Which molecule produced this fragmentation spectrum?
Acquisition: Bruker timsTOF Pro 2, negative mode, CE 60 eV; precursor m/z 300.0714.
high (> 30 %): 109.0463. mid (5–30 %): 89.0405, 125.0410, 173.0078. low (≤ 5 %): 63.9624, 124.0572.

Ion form [M-H]-; neutral M computed as 300.0714 + 1.0073 = 301.0787.
Accurate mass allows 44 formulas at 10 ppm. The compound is C13H16FNO4S (+0.9 ppm, 6 rings plus double bonds).
Candidate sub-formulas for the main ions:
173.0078 C7H6FO2S-, loss of C6H9NO2
109.0463 C7H6F-, loss of C6H9NO4S
Formula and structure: C13H16FNO4S; Cc1cc(F)cc(S(=O)(=O)N2CC(C)C(C(=O)O)C2)c1
